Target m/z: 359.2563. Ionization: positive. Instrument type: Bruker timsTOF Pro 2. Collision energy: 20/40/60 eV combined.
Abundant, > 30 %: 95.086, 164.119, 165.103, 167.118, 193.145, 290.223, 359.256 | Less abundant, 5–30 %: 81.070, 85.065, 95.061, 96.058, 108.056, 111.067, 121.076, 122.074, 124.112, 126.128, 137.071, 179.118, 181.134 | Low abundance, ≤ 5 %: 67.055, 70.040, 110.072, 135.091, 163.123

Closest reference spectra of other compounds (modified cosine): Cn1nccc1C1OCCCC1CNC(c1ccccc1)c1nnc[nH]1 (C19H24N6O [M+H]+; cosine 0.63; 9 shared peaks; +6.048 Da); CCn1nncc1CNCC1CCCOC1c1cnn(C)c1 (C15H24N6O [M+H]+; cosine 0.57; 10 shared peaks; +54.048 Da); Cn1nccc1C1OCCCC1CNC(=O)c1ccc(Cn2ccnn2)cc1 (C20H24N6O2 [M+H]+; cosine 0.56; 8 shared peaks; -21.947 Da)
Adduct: [M+H]+
What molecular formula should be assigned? C19H30N6O
Give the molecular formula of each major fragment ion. 290.223 C17H28N3O+, 167.118 C9H15N2O+, 165.103 C9H13N2O+, 164.119 C9H14N3+, 95.086 C7H11+
RDBE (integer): 8
Connectivity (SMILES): Cn1nccc1C1OCCCC1CNC(c1nnc[nH]1)C1CCCCC1
